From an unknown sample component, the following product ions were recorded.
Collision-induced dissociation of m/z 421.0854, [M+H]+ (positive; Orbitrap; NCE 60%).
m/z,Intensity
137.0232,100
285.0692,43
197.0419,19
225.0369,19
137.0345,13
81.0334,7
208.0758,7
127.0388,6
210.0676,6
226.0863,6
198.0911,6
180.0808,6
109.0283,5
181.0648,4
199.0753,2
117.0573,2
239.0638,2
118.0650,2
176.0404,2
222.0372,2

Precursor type [M+H]+; M(neutral) = 421.0854 - 1.0073 = 420.0781 Da.
5 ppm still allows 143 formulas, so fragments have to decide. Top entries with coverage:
C22H16N2O5S +0.3 ppm, 100%
C14H12N8O8 +0.7 ppm, 100%
C15H16N8O3S2 -1.3 ppm, 100%
Equally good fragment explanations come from C22H16N2O5S and C14H12N8O8. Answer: C22H16N2O5S, with +0.3 ppm error and RDBE 16.
Explained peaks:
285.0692 C15H13N2O2S+, loss of C7H4O3
137.0232 C7H5O3+, loss of C15H12N2O2S
109.0283 C6H5O2+, loss of C16H12N2O3S
81.0334 C5H5O+, loss of C17H12N2O4S
The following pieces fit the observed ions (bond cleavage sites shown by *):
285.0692 *Nc1nc(-c2ccc(O)c(O)c2)c(-c2ccccc2)s1
137.0232 *C(=O)c1ccc(O)c(O)c1
The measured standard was COH29 (C22H16N2O5S), SMILES c1(O)cc(C(=O)Nc2nc(-c3ccc(O)c(O)c3)c(-c3ccccc3)s2)ccc1O.
